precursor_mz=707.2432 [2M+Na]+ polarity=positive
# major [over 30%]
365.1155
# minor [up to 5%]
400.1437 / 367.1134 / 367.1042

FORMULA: C16H18N6OS
FRAGMENTS: 365.1155 C16H18N6NaOS+
INSTRUMENT: Bruker timsTOF Pro 2
COLLISION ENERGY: 40 eV
CCS: 263.3
